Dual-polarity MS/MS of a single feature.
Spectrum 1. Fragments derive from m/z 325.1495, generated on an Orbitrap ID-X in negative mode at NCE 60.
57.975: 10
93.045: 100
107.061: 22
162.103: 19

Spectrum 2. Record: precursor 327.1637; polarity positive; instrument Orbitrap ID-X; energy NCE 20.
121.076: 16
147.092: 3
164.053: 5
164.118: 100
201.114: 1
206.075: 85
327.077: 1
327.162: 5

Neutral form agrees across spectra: 326.1568 from 325.1495 as [M-H]-; 326.1564 from 327.1637 as [M+H]+.
What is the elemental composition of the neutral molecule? C18H22N4S. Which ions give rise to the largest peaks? from the [M-H]- precursor, 107.061 C6H7N2-, 93.045 C5H5N2-, 57.975 CNS-. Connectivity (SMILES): c1cc(C)cc(C)c1NC(=S)N1CCN(c2ccccn2)CC1.
